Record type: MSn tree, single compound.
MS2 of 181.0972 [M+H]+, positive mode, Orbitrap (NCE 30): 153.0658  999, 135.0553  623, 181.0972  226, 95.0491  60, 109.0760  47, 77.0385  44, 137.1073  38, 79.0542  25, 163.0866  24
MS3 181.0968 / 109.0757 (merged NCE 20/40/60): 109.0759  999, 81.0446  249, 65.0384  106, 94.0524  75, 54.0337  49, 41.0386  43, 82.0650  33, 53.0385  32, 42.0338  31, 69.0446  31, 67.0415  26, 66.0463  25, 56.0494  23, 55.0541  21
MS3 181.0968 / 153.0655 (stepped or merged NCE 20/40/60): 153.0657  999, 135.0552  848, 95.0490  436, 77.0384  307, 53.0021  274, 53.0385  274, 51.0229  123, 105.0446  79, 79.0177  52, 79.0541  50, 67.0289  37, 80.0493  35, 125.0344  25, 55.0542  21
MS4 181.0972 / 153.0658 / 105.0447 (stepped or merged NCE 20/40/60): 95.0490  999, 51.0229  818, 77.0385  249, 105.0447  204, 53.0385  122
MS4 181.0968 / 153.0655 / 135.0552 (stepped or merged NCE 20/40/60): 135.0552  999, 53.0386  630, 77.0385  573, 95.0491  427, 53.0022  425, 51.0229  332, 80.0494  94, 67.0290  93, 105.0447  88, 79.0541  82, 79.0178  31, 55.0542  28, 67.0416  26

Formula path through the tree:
C9H13N2O2+, minus C3H4O2 gives C6H9N2+
C9H13N2O2+, minus C2H4 gives C7H9N2O2+, minus CH4O2 gives C6H5N2+
C9H13N2O2+, minus C2H4 gives C7H9N2O2+, minus H2O gives C7H7N2O+
FORMULA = C9H12N2O2
SMILES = CCn1nc(C2CC2)cc1C(=O)O
NAME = 3-cyclopropyl-1-ethyl-1H-pyrazole-5-carboxylic acid
